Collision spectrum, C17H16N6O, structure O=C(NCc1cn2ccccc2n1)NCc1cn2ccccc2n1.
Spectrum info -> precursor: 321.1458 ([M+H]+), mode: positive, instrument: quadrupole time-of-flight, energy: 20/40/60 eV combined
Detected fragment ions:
strong (>30%): 131.061 [C8H7N2+]
medium (5-30%): 105.045 148.088 [C8H10N3+] 174.067 [C9H8N3O+]
weak (<5%): 78.034
Ion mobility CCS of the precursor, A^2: 246.2
